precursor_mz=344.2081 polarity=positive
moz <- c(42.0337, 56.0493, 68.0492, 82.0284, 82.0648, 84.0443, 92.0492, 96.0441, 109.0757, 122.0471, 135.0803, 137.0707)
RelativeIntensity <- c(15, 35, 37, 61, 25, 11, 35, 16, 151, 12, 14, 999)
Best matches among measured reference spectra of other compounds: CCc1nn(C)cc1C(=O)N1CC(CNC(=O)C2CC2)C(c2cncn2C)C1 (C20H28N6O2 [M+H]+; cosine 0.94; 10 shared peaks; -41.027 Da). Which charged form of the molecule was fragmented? [M+H]+. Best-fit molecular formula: C18H25N5O2. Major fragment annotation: 137.0707 C7H9N2O+; 109.0757 C6H9N2+; 92.0492 C6H6N+; 82.0284 C4H4NO+. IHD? 9. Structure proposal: CCc1nn(C)cc1C(=O)N1CCC2CCC21c1nnc(C(C)C)o1. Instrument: Orbitrap ID-X. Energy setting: NCE 60%.
